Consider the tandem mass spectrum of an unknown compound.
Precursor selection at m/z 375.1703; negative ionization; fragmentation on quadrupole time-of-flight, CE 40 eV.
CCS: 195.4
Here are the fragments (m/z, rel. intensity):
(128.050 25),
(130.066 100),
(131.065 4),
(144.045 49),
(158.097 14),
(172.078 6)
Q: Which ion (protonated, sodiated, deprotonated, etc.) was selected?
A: [M-H]-
Q: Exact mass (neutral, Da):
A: 376.1787
Q: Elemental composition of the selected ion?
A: C23H23N2O3-
Q: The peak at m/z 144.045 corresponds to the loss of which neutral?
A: C14H17NO2
Q: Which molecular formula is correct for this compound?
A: C23H24N2O3
Q: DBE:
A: 13
Q: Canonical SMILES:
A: O=C(C1CCCN1C(=O)c1ccccc1O)N1CC2(CCC2)c2ccccc21
